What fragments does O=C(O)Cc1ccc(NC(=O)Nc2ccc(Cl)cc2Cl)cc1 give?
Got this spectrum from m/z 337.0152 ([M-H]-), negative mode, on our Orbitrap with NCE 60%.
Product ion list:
#MZ  norm. int.  label
106.0659  140  C7H8N-
122.0603  140  C7H8NO-
123.9954  129  C6H3ClN-
132.0447  155  C8H6NO-
150.0550  114  C8H8NO2-
159.9717  999  C6H4Cl2N-
